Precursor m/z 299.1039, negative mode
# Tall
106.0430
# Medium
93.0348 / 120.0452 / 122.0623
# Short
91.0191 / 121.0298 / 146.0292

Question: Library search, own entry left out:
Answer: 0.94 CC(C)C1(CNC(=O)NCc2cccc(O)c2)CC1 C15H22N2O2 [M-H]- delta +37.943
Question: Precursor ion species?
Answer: [M-H]-
Question: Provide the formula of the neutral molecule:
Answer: C16H16N2O4
Question: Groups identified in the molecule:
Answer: phenol; urea; benzene ring
Question: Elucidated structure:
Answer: O=C(NCc1cccc(O)c1)NCc1ccc2c(c1)OCO2
Question: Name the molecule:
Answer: 3-[(1,3-dioxaindan-5-yl)methyl]-1-[(3-hydroxyphenyl)methyl]urea
Question: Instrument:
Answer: Bruker timsTOF Pro 2
Question: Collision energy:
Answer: 60 eV
Question: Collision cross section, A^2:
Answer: 164.6
